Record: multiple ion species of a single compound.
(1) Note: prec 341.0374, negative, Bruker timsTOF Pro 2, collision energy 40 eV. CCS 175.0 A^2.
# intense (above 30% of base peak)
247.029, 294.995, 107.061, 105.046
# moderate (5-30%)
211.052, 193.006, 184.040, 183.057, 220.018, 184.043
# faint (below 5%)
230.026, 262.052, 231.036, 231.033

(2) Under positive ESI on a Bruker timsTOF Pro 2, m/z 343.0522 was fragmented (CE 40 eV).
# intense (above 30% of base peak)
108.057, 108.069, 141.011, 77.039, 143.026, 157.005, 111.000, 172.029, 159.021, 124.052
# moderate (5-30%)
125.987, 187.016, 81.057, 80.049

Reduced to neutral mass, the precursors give 342.0447 from 341.0374 as [M-H]-; 342.0449 from 343.0522 as [M+H]+.
{"formula": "C14H15ClN2O4S", "fragments": "from the [M-H]- precursor, 294.995 C12H8ClN2O3S-, 262.052 C13H12NO3S-, 107.061 C6H7N2-, 105.046 C6H5N2-", "name": "4-chloro-2,5-dimethoxy-N-(4-methylpyridin-2-yl)benzene-1-sulfonamide", "smiles": "COc1cc(S(=O)(=O)Nc2cc(C)ccn2)c(OC)cc1Cl"}
